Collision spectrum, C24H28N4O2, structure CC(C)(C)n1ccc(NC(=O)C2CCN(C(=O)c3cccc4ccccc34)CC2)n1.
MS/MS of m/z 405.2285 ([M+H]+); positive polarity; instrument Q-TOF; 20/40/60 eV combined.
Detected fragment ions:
127.0551 43 C10H7+
155.0505 100 C11H7O+
266.1182 4 C17H16NO2+
349.1673 75 C20H21N4O2+
Collision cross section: 198.3
